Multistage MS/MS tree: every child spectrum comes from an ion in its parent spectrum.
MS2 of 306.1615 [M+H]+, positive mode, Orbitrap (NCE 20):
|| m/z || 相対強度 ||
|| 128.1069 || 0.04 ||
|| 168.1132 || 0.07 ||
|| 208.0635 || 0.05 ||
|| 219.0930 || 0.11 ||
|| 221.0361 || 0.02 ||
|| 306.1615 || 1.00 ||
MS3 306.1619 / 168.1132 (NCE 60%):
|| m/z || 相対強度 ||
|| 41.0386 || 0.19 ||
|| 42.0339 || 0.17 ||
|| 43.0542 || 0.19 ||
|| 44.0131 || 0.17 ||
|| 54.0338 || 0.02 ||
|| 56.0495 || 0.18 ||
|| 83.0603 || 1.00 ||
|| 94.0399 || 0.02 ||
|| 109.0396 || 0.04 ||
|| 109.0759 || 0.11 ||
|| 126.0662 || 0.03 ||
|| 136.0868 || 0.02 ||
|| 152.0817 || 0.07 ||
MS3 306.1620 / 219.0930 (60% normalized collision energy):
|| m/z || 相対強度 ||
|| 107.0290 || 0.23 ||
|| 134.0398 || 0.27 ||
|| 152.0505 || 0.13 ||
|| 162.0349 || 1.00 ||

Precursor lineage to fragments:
C16H21FN3O2+, minus C8H7FO gives C8H14N3O+
- Which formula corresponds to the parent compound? C16H20FN3O2
- SMILES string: CC(C)c1cc(C(=O)NC(CO)c2ccc(F)cc2)n(C)n1
